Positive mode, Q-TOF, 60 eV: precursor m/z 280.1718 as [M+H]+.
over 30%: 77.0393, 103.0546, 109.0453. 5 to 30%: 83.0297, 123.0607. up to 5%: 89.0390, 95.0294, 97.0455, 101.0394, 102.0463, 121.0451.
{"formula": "C16H22FNO2", "groups": "amide, benzene ring, aryl fluoride", "smiles": "CC(C)(C)C(NC(=O)C1CCOC1)c1cccc(F)c1"}
